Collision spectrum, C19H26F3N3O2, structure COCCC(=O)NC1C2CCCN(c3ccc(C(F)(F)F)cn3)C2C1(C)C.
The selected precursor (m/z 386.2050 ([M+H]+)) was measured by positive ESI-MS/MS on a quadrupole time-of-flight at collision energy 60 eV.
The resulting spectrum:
253.0956   236 C13H12F3N2+, 239.0799   346 C12H10F3N2+, 227.0801   456 C11H10F3N2+, 213.0642   198 C10H8F3N2+, 212.0572   394, 175.0484   1000 C7H6F3N2+, 146.0219   252 C6H3F3N+, 93.0707   220
CCS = 187.2
